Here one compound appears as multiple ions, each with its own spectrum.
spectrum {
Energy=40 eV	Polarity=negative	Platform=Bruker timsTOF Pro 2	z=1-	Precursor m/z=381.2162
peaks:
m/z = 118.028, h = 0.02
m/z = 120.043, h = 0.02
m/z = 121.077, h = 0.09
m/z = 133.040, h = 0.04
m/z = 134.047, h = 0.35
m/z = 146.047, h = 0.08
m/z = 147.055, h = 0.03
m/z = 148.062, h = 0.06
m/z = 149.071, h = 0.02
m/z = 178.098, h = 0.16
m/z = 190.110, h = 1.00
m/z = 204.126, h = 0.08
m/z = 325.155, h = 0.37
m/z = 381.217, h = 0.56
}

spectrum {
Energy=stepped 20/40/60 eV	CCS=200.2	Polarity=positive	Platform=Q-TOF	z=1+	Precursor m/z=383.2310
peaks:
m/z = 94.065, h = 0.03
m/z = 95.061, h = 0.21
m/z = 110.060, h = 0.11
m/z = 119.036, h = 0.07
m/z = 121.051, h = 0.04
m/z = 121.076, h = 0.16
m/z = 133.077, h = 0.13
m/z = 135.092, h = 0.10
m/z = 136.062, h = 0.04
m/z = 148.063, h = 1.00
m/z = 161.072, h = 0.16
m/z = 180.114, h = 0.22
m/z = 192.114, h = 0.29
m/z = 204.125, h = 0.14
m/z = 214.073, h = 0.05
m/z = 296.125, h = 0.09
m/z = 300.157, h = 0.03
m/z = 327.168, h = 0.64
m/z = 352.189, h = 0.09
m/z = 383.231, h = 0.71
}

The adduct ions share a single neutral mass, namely 382.2235 from 381.2162 as [M-H]-, 382.2237 from 383.2310 as [M+H]+.
FORMULA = C19H26N8O
FRAGMENTS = from the [M+H]+ precursor, 327.168 C15H19N8O+; 192.114 C10H14N3O+; 180.114 C9H14N3O+; 148.063 C6H6N5+; 95.061 C5H7N2+
SMILES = CN1C(=O)CC(CNc2ncnc3c2cnn3C(C)(C)C)C1c1cnn(C)c1
